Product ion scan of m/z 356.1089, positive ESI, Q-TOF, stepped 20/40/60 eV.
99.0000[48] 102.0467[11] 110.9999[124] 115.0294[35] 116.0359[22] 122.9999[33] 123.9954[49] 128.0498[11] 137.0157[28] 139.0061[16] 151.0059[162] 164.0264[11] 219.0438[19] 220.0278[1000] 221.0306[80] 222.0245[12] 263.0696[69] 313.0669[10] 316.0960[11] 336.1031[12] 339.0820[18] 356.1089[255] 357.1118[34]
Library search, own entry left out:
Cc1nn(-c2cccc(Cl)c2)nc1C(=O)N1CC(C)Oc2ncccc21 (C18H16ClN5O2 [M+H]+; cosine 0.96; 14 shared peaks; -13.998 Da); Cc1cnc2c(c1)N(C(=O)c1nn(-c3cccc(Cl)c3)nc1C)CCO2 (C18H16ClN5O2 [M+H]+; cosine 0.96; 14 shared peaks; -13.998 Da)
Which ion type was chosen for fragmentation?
[M+H]+
Candidate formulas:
C15H16ClF2N5O (+1.3 ppm), C8H18F4N5O4P (-4.6 ppm), C13H20F2NO6P (+5.6 ppm), C8H21ClF2N5O4P (+8.0 ppm); 91 CHNOPSFCl formulas within 10 ppm
Neutral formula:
C15H16ClF2N5O
Assign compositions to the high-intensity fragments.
263.0696 C12H12ClN4O+, 220.0278 C10H7ClN3O+, 110.9999 C6H4Cl+
Inferred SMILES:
C1CN(C(=O)c2nn(-c3cccc(Cl)c3)nc2C)C(C(F)F)CN1
